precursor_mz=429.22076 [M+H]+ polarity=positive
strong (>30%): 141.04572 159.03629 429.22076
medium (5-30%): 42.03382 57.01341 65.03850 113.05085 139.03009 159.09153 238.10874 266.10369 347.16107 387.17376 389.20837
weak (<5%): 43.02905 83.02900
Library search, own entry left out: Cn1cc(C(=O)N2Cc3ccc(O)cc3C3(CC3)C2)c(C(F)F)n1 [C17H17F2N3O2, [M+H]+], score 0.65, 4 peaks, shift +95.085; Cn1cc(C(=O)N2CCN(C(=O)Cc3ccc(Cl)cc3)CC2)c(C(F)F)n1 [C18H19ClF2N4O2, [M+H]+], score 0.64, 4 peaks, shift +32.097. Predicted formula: C22H26F2N6O. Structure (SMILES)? CC(C)n1c(N2CC3CN(C(=O)c4cn(C)nc4C(F)F)CC3C2)nc2ccccc21. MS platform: Orbitrap ID-X, MSn scans merged into one pseudo-MS2. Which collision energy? merged NCE 20/40/45/60.
